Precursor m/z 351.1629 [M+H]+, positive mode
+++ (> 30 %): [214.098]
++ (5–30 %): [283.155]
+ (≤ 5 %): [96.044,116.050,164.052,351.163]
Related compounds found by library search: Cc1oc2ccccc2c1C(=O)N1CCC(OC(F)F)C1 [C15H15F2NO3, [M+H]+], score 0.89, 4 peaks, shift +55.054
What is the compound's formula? C17H20F2N4O2
Label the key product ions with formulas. 283.155 C16H19N4O+; 214.098 C12H12N3O+; 96.044 C5H6NO+
Structure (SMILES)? CC(C)c1c(C(=O)N2CCC(OC(F)F)C2)cnn1-c1ccccn1
Instrument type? Orbitrap ID-X
Which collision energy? NCE 30%
